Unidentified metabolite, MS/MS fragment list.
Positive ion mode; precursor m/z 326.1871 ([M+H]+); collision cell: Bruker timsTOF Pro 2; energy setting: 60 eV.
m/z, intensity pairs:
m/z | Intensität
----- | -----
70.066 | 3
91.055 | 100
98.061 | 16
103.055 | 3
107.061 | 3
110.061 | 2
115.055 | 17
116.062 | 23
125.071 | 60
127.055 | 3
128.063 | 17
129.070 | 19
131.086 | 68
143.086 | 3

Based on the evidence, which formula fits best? C19H23N3O2. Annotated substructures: amide; benzene ring; pyrimidine. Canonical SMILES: c1cccc2c1CCCC2N(C)C(=O)Cn1cnc(C)c(C)c1=O. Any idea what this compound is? 2-(4,5-dimethyl-6-oxo-1,6-dihydropyrimidin-1-yl)-N-methyl-N-(1,2,3,4-tetrahydronaphthalen-1-yl)acetamide.
